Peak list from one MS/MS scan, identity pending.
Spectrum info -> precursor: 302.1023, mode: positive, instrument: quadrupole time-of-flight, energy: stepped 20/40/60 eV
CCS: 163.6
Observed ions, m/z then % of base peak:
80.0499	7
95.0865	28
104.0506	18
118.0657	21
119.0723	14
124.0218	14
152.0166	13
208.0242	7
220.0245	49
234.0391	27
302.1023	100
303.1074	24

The [M+H-H2O]+ assignment implies a neutral mass of 302.1023 + 17.0033 = 319.1056 Da.
Within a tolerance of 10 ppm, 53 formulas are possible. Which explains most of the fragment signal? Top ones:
C14H19F2NO3S +0.7 ppm, 89%
C9H17N7O4S -2.1 ppm, 89%
C17H18FNO2S +4.3 ppm, 89%
Fragment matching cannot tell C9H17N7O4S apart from C14H19F2NO3S; the correct formula is C14H19F2NO3S (+0.7 ppm, RDBE 5).
Annotated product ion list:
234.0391 C9H10F2NO2S+, loss of C5H8
220.0245 C8H8F2NO2S+, loss of C6H10
152.0166 C7H6NOS+, loss of C7H12F2O
124.0218 C6H6NS+, loss of C8H12F2O2
119.0723 C8H9N+, loss of C6H9F2O2S
118.0657 C8H8N+, loss of C6H10F2O2S
95.0865 C7H11+, loss of C7H7F2NO2S
Structural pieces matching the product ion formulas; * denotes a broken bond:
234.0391 *C(*)CNc1ccccc1S(=O)(=O)C(F)F
220.0245 *CNc1ccccc1S(=O)(=O)C(F)F
95.0865 *CC(*)C1CCCC1
Compound: 1-cyclopentyl-2-[(2-difluoromethanesulfonylphenyl)amino]ethan-1-ol. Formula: C14H19F2NO3S. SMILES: O=S(=O)(c1ccccc1NCC(O)C1CCCC1)C(F)F.
